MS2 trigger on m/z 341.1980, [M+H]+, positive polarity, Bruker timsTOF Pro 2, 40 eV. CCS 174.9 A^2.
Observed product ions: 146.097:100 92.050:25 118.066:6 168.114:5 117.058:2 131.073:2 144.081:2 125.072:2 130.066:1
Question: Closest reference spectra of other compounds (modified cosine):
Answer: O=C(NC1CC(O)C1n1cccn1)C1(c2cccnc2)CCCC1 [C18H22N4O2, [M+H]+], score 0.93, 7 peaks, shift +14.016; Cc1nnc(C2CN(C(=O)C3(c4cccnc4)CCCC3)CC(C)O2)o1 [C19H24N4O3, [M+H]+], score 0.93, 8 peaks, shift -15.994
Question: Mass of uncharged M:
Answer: 340.1899
Question: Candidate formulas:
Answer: C16H33FO2S2 (+0.4 ppm), C19H24N4O2 (+2.3 ppm), C16H28ClF3N2 (+4.2 ppm), C11H29ClN8S (-5.1 ppm), C12H21FN10O (+6.9 ppm); 37 CHNOPSFCl formulas within 10 ppm
Question: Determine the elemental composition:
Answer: C19H24N4O2
Question: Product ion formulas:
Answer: 168.114 C8H14N3O+, 146.097 C10H12N+, 118.066 C8H8N+, 92.050 C6H6N+
Question: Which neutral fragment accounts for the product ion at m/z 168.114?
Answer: C11H11NO
Question: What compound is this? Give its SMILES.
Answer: O=C(N1CCOC(Cn2cccn2)C1)C1(c2cccnc2)CCCC1
